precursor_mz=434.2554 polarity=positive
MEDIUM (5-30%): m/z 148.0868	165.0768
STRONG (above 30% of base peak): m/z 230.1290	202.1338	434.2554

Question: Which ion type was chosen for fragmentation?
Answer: [M+H]+
Question: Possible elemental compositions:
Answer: C14H36FN7O5S (-0.3 ppm), C25H31N5O2 (+0.8 ppm), C20H31F4N5O (+3.8 ppm); 37 CHNOPSFCl formulas within 5 ppm
Question: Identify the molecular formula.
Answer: C25H31N5O2
Question: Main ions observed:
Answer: 230.1290 C13H16N3O+; 202.1338 C12H16N3+; 148.0868 C8H10N3+
Question: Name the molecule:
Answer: 1-{4-[4-(1-{5H,6H,7H-cyclopenta[c]pyridazin-3-yl}piperidine-4-carbonyl)piperazin-1-yl]phenyl}ethan-1-one
Question: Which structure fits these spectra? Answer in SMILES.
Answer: CC(=O)c1ccc(N2CCN(C(=O)C3CCN(c4cc5c(nn4)CCC5)CC3)CC2)cc1
Question: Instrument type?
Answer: Orbitrap ID-X
Question: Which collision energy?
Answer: 45% (normalized)
